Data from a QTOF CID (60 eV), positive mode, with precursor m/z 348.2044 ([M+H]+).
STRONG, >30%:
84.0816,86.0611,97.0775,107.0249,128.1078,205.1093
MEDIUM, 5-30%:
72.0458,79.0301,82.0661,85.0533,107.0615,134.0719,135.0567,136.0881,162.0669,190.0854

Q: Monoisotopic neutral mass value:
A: 347.1957
Q: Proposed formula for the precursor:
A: C17H26N5O3+
Q: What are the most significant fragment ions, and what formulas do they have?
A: 205.1093 C10H13N4O+; 128.1078 C7H14NO+; 97.0775 C5H9N2+
Q: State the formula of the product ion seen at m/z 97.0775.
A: C5H9N2+
Q: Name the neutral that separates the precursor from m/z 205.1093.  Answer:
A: C7H13NO2
Q: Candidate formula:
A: C17H25N5O3
Q: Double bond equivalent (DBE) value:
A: 8
Q: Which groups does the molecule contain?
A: amide; tertiary amine; nitrile; piperazine; morpholine
Q: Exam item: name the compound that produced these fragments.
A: 5-{4-[2-(3,3-dimethylmorpholin-4-yl)acetyl]piperazin-1-yl}-2-methyl-1,3-oxazole-4-carbonitrile
Q: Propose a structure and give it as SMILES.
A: Cc1nc(C#N)c(N2CCN(C(=O)CN3CCOCC3(C)C)CC2)o1
